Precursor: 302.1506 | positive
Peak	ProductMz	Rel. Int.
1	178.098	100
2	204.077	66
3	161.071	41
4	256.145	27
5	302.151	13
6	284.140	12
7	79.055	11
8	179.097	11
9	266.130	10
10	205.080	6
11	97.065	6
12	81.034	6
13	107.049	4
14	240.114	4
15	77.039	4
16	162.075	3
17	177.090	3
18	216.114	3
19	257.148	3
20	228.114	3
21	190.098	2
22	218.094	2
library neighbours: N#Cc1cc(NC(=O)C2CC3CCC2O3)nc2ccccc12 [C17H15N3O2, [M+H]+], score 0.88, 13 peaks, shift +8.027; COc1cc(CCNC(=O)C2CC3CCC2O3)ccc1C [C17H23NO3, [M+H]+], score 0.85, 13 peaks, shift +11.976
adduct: [M+H]+
neutral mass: 301.1426
formula: C16H19N3O3
fragments: 204.077 C10H10N3O2+, 178.098 C9H12N3O+, 161.071 C9H9N2O+
groups: amide; lactam; pyridine
name: rac-(1R,2S,4S)-N-[5-(2-oxopyrrolidin-1-yl)pyridin-2-yl]-7-oxabicyclo[2.2.1]heptane-2-carboxamide
smiles: O=C(Nc1ccc(N2CCCC2=O)cn1)C1CC2CCC1O2
instrument: Bruker timsTOF Pro 2
collision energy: 40 eV
ccs: 172.9
